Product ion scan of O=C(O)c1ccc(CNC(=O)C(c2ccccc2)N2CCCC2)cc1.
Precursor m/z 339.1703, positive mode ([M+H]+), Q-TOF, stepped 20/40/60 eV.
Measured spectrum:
91.0553 12 C7H7+
107.0503 7 C7H7O+
118.0661 3 C8H8N+
131.0865 2 C10H11+
135.0452 11 C8H7O2+
150.0558 2 C8H8NO2+
160.1128 100 C11H14N+
211.0761 2
240.1028 4 C15H14NO2+
339.1707 41 C20H23N2O3+
CCS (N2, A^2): 185.9
